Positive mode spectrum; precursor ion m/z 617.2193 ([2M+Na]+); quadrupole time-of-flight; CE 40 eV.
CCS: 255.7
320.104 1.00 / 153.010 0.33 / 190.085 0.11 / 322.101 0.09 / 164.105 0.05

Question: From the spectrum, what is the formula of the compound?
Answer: C13H19N3O3S
Question: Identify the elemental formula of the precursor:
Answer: C26H38N6NaO6S2+
Question: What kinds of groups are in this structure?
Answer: methoxy, urea, thiazole
Question: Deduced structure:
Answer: COc1cnc(NC(=O)NC2(C3CCCCO3)CC2)s1
Question: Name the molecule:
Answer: 1-(5-methoxy-1,3-thiazol-2-yl)-3-[1-(oxan-2-yl)cyclopropyl]urea
